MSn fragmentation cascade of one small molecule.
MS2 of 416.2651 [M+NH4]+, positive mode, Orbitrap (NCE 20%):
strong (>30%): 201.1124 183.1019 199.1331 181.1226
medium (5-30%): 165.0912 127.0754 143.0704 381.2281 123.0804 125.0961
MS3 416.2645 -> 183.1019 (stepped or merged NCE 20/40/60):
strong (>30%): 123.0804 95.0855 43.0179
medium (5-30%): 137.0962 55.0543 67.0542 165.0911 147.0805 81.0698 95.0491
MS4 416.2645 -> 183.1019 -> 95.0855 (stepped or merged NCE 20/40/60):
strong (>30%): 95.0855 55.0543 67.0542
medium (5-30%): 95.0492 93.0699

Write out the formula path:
C21H38NO7+ -(C11H23NO4)-> C10H15O3+ -(C3H4O3)-> C7H11+
Formula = C21H34O7
Smiles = CCC(CC1CCC(C(C)C(=O)O)O1)OC(=O)C(C)C1CCC(CC(C)=O)O1
